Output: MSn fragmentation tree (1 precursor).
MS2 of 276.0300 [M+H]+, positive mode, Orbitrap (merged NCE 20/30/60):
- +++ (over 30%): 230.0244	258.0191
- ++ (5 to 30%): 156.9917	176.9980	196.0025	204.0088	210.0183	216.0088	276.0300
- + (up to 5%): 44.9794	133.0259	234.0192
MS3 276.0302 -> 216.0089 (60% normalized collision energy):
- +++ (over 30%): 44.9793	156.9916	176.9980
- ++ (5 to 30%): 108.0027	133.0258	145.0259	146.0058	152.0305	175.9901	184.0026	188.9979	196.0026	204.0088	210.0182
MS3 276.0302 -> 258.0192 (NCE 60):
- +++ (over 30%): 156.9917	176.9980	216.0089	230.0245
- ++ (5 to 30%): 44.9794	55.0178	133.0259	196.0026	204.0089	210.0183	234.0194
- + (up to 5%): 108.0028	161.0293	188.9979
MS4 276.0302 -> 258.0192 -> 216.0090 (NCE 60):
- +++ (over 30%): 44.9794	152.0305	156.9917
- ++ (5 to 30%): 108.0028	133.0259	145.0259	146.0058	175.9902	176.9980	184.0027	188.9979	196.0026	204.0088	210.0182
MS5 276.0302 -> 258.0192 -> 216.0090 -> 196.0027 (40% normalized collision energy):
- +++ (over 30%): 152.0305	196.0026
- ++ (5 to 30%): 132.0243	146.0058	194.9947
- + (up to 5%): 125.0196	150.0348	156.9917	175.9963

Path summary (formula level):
C11H9F3NO2S+ -(C2H4O2)-> C9H5F3NS+
C11H9F3NO2S+ -(H2O)-> C11H7F3NOS+ -(C2H2O)-> C9H5F3NS+ -(FH)-> C9H4F2NS+
Write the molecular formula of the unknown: C11H8F3NO2S. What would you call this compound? 3-[5-(trifluoromethyl)-1,3-benzothiazol-2-yl]propanoic acid. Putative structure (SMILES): O=C(O)CCc1nc2cc(C(F)(F)F)ccc2s1.
